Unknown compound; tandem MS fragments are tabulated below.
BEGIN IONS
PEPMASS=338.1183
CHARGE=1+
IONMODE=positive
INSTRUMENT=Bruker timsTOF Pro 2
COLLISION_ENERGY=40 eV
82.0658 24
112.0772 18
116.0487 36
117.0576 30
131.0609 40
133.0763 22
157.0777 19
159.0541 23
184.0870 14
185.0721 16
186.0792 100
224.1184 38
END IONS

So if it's [M+H]+, the molecule itself is 338.1183 - 1.0073 = 337.1110 Da.
10 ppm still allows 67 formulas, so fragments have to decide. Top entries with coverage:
C15H17ClFN5O +1.4 ppm, 100%
C14H17FN5O2P +1.9 ppm, 100%
C13H16FN7OS -3.2 ppm, 100%
C13H13F2N7O2 +3.4 ppm, 100%
C15H19N3O4S +4.1 ppm, 100%
NOTE: C15H19N3O4S and C13H13F2N7O2 tie on coverage -> reporting C15H19N3O4S (+4.1 ppm, RDBE 8)
Main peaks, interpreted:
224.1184 C14H14N3+, loss of CH6O4S
185.0721 C11H9N2O+, loss of C4H11NO3S
184.0870 C11H10N3+, loss of C4H10O4S
159.0541 C9H7N2O+, loss of C6H13NO3S
157.0777 C10H9N2+, loss of C5H11NO4S
133.0763 C8H9N2+, loss of C7H11NO4S
131.0609 C8H7N2+, loss of C7H13NO4S
82.0658 C5H8N+, loss of C10H12N2O4S
Which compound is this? 2-({3-[2-(methoxymethyl)phenyl]-1,2,4-oxadiazol-5-yl}methyl)-1lambda6-thiomorpholine-1,1-dione, C15H19N3O4S, SMILES COCc1ccccc1-c1noc(CC2CNCCS2(=O)=O)n1.
